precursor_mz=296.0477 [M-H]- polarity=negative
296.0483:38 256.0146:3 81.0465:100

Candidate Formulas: C12H13Cl2N5 (+0.6 ppm), C11H17Cl2NO4 (+5.1 ppm), C11H4FN9O (+9.1 ppm); 55 CHNOPSFCl formulas within 10 ppm
Formula: C12H13Cl2N5
Precursor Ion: C12H12Cl2N5-
Smiles: Cc1cc(Cl)c(NCc2nnnn2C2CC2)cc1Cl
Instrument: Bruker timsTOF Pro 2
Collision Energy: 20 eV
Ccs: 164.1
